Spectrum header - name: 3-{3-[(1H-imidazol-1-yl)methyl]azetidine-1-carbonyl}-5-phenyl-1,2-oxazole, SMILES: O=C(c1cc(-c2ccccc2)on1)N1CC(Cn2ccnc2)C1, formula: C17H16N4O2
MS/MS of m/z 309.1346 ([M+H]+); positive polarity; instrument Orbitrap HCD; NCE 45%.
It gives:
ABUNDANT: 190.0499 105.0333 164.0819 [C8H10N3O+] 81.0446 [C4H5N2+] 109.0759 [C6H9N2+]
LESS ABUNDANT: 69.0446 [C3H5N2+] 107.0603 [C6H7N2+] 121.0759 [C7H9N2+] 96.0443 [C5H6NO+] 91.0541 116.0494 [C8H6N+] 108.0681 [C6H8N2+]
